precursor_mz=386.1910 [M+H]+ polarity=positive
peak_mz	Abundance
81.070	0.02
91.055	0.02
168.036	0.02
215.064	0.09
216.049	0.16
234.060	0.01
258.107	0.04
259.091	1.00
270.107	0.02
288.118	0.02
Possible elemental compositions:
C19H21F2N7 (+2.8 ppm), C21H27N3O2S (+3.4 ppm), C13H23N9O5 (+3.9 ppm), C18H31N3O2S2 (-5.3 ppm), C16H32ClNO7 (-7.8 ppm); 72 CHNOPSFCl formulas within 10 ppm
Formula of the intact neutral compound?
C21H27N3O2S
Which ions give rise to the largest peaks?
259.091 C14H15N2OS+, 216.049 C12H10NOS+, 215.064 C12H11N2S+
Diagnostic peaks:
91.055 = benzyl/tropylium
What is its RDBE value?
10
Which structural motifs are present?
amide; secondary amine; benzene ring; thiazole
Give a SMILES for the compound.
O1CCC2(CCNCCN2C(=O)c2csc(CCc3ccccc3)n2)CC1
Instrument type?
Bruker timsTOF Pro 2
Collision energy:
40 eV
CCS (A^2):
184.3
